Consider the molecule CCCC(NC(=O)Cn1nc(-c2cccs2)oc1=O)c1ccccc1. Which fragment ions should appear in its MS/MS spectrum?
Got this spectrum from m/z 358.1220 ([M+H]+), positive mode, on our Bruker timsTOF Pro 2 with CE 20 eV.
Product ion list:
91.0545 <16>[C7H7+] 110.9901 <100> 133.1016 <10>[C10H13+] 155.0277 <22>[C6H7N2OS+] 226.0282 <48>[C8H8N3O3S+]
CCS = 189.2
